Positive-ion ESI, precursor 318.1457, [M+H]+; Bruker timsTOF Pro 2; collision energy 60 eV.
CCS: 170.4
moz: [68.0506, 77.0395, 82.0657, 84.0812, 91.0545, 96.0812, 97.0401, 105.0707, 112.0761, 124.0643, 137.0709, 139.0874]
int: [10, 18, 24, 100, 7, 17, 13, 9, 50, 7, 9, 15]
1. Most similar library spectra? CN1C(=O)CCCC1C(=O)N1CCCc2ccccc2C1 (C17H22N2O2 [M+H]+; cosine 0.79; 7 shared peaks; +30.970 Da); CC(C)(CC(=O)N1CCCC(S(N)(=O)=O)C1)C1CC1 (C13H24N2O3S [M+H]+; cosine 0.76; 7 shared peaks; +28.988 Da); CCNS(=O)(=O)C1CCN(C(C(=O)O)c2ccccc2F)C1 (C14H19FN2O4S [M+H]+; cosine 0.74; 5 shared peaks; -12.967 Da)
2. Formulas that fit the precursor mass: C16H19N3O4 (+2.7 ppm), C14H24FN3S2 (-3.6 ppm), C10H20N7O3P (+6.0 ppm), C16H20ClN5 (-7.3 ppm), C15H22F2NO2P (+8.8 ppm); 41 CHNOPSFCl formulas within 10 ppm
3. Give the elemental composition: C16H19N3O4
4. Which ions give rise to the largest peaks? 112.0761 C6H10NO+, 105.0707 C8H9+, 97.0401 C4H5N2O+, 96.0812 C6H10N+, 84.0812 C5H10N+, 82.0657 C5H8N+, 77.0395 C6H5+, 68.0506 C4H6N+
5. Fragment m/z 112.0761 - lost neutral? C10H10N2O3
6. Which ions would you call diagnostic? 77.0395 = phenyl
7. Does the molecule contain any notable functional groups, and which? amide, benzene ring, pyrrolidine
8. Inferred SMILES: Cc1nn(CC(=O)N2CCCC2COc2ccccc2)c(=O)o1
